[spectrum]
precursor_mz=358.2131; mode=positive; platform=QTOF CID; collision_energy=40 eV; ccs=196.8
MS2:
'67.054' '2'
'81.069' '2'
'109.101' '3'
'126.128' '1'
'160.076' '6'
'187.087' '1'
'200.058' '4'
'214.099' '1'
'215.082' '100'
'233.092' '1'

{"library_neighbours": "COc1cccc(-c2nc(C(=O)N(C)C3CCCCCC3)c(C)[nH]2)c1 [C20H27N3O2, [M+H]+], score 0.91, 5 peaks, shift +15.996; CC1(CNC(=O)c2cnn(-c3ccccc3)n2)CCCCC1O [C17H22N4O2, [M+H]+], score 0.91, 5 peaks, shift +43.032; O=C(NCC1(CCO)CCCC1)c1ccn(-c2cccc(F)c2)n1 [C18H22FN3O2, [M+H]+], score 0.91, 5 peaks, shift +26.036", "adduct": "[M+H]+", "formula": "C20H27N3O3", "fragments": "215.082 C12H11N2O2+; 200.058 C11H8N2O2+; 109.101 C8H13+", "smiles": "COc1cccc(-c2nc(C(=O)NCC3(C(O)C(C)C)CC3)c(C)[nH]2)c1"}
